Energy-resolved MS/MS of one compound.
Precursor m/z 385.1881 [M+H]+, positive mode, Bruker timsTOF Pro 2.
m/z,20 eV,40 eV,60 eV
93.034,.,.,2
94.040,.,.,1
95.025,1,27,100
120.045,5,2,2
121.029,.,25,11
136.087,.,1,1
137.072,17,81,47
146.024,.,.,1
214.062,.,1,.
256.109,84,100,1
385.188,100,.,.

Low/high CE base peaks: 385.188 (C20H25N4O4+) / 95.025 (C4H3N2O+).
Fragment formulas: 256.109 C14H14N3O2+; 137.072 C7H9N2O+; 121.029 C7H5O2+; 95.025 C4H3N2O+
MolecularFormula: C20H24N4O4
What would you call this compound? 1-{4-[1-(propan-2-yl)-1H-pyrazole-3-amido]benzoyl}piperidine-4-carboxylic acid
SMILES: CC(C)n1ccc(C(=O)Nc2ccc(C(=O)N3CCC(C(=O)O)CC3)cc2)n1
